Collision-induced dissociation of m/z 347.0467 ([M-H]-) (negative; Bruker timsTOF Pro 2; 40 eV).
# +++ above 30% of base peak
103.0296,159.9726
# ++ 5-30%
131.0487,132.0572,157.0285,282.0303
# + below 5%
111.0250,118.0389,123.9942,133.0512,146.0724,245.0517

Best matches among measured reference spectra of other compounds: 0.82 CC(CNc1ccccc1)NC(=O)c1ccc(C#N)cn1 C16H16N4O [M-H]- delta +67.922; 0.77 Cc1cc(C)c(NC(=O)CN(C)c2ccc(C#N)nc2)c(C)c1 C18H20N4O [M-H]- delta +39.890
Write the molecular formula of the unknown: C16H14Cl2N4O
Deduced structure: O=C(CN(CC)c1ccc(C#N)nc1)Nc1c(Cl)cccc1Cl
Which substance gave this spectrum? 2-[(6-cyanopyridin-3-yl)(ethyl)amino]-N-(2,6-dichlorophenyl)acetamide
